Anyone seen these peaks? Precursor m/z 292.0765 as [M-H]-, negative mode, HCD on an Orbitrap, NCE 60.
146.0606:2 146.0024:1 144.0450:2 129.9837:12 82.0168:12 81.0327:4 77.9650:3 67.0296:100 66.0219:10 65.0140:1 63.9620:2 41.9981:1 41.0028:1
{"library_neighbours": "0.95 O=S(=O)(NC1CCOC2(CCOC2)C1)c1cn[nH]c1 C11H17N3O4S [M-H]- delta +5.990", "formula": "C13H15N3O3S", "fragments": "129.9837 C3H2N2O2S-; 77.9650 NO2S-; 67.0296 C3H3N2-; 66.0219 C3H2N2-", "smiles": "COc1cccc2c1CCC2NS(=O)(=O)c1cn[nH]c1"}
